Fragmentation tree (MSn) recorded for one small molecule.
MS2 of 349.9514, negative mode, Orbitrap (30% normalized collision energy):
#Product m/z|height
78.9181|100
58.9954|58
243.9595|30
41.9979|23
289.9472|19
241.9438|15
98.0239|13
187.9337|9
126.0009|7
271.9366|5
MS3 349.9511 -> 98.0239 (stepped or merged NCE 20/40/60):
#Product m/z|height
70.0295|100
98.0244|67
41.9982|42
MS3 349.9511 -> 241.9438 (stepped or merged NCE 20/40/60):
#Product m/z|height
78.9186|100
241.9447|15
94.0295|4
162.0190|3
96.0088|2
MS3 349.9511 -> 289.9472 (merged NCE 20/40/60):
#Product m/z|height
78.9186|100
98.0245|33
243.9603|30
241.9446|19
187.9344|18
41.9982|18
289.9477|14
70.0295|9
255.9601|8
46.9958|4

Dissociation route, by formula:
C11H13BrNO3S2- -(C7H9BrOS2)-> C4H4NO2-
C11H13BrNO3S2- -(C2H4S)-> C9H9BrNO3S-
{"adduct": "[M-H]-", "formula": "C11H14BrNO3S2", "smiles": "C1(O)(CNC(=O)c2ccc(Br)o2)CSCCSC1"}
